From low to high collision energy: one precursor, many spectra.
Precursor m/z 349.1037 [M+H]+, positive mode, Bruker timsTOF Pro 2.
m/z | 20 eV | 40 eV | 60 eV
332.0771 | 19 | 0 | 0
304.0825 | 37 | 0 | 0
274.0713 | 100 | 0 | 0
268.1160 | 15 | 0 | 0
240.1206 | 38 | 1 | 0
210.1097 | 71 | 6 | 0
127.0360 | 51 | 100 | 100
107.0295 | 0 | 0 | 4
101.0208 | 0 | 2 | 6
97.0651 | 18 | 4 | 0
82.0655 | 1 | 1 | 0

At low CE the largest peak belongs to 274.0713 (C12H14F2NO2S+); by high CE, 127.0360 (C7H5F2+) is largest.
- Which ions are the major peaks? 332.0771 C14H16F2NO4S+, 304.0825 C13H16F2NO3S+, 274.0713 C12H14F2NO2S+, 127.0360 C7H5F2+, 97.0651 C6H9O+
- Formula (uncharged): C14H18F2N2O4S
- Structure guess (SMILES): NC(=O)C1(CNS(=O)(=O)Cc2c(F)cccc2F)CCOCC1
